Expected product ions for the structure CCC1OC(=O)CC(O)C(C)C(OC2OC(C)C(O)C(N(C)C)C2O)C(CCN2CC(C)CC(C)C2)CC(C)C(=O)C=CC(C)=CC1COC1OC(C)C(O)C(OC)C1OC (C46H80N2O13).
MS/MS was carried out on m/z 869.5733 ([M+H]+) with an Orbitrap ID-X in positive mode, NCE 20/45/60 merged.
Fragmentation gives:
Medium (5 to 30%) at m/z 58.0649 [C3H8N+]	73.0519	84.0804 [C5H10N+]	100.0754 [C5H10NO+]	114.0911 [C6H12NO+]	156.1017 [C8H14NO2+].
Large (over 30%) at m/z 88.0753 [C4H10NO+]	98.0961 [C6H12N+]	116.0703 [C5H10NO2+]	126.1274 [C8H16N+]	132.1016 [C6H14NO2+]	174.1124 [C8H16NO3+].
